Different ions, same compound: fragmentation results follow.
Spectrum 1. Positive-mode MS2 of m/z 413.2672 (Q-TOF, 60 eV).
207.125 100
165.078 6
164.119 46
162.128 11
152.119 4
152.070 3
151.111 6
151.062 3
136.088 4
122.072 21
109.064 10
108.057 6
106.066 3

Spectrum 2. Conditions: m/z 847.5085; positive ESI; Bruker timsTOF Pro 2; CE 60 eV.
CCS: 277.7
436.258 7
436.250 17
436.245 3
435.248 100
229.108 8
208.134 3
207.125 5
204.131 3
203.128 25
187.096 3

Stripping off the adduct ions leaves 412.2599 from 413.2672 as [M+H]+, 412.2596 from 847.5085 as [2M+Na]+.
{"formula": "C22H32N6O2", "fragments": "from the [M+H]+ precursor, 207.125 C10H15N4O+; 164.119 C9H14N3+; 162.128 C11H16N+; 122.072 C6H8N3+; 108.057 C5H6N3+", "smiles": "CCN(CC)C(=O)C(NC(=O)NCCc1nnc2n1CCCCC2)c1ccccc1"}
